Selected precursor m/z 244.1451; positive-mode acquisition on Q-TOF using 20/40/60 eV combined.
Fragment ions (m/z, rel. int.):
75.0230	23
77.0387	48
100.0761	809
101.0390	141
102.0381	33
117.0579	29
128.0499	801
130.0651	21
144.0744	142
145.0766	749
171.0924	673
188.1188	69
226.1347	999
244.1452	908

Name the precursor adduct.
[M+H]+
exact_mass_neutral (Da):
243.1372
Top-ranked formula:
C14H17N3O
Q: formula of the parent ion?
C14H18N3O+
Mass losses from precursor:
H2O (water) to 226.1347
Rings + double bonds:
8
Can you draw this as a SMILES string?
CCC(=O)NCCNc1ccc2ccccc2n1
Which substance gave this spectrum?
N-{2-[(quinolin-2-yl)amino]ethyl}propanamide
